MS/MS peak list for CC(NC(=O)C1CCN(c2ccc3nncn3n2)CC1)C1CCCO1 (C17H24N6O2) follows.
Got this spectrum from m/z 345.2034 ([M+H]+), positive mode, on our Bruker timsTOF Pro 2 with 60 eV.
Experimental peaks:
Tall (30-100%) at m/z 82.0657 [C5H8N+] 121.0515 [C5H5N4+] 148.0626 [C6H6N5+] 202.1094 [C10H12N5+].
Medium (5-30%) at m/z 80.0499 [C5H6N+] 94.0404 107.0609 [C6H7N2+] 120.0812 [C8H10N+] 146.0466 [C6H4N5+] 174.0780 [C8H8N5+].
Short (0-5%) at m/z 79.0296 93.0451 119.0602 136.0622 [C5H6N5+] 147.0925 [C9H11N2+] 162.0779 [C7H8N5+] 230.1041 [C11H12N5O+].
CCS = 185.6
